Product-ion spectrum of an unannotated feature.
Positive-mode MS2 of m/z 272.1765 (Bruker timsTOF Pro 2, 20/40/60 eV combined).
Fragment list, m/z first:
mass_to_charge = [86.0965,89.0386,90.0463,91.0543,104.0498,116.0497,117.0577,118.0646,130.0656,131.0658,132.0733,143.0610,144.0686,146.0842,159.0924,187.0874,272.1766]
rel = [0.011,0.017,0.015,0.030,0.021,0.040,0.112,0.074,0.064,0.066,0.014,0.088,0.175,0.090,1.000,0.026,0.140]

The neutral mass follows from [M+H]+ as 272.1765 - 1.0073 = 271.1692 Da.
With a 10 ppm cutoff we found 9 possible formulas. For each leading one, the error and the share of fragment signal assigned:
C13H22FN3O2 -1.4 ppm, 3%
C16H21N3O +2.8 ppm, 92%
C9H18FN9 +8.5 ppm, 80%
Highest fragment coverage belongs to C16H21N3O, which deviates by +2.8 ppm and has RDBE 8.
Key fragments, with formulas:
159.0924 C10H11N2+, loss of C6H11NO
146.0842 C9H10N2+, loss of C7H12NO
144.0686 C9H8N2+, loss of C7H14NO
143.0610 C9H7N2+, loss of C7H15NO
130.0656 C9H8N+, loss of C7H14N2O
118.0646 C8H8N+, loss of C8H14N2O
117.0577 C8H7N+, loss of C8H15N2O
Bond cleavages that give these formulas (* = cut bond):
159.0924 *CN(C)c1cccc2cc[nH]c12
146.0842 *N(C)c1cccc2cc[nH]c12
144.0686 *N(C)c1cccc2cc[nH]c12
143.0610 *N(C)c1cccc2cc[nH]c12
Assigned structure CN(CC(=O)N1CCCCC1)c1cccc2cc[nH]c12; molecular formula C16H21N3O.
